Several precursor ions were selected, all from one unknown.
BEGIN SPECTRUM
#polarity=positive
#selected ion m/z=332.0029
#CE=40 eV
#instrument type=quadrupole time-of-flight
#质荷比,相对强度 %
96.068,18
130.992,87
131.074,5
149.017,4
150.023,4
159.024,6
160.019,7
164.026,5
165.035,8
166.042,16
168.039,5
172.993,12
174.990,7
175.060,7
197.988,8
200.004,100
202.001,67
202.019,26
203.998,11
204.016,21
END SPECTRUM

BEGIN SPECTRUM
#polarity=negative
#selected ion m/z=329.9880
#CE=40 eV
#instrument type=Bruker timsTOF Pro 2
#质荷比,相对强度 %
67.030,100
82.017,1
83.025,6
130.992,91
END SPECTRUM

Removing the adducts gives 330.9956 from 332.0029 as [M+H]+; 330.9953 from 329.9880 as [M-H]-.
1. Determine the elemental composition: C12H11Cl2N3O2S
2. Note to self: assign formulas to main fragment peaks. from the [M-H]- precursor, 130.992 C3H3N2O2S-; 67.030 C3H3N2-
3. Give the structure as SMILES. O=S(=O)(c1c[nH]cn1)N1CCc2cc(Cl)cc(Cl)c2C1
4. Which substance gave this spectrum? 6,8-dichloro-2-(1H-imidazole-4-sulfonyl)-1,2,3,4-tetrahydroisoquinoline
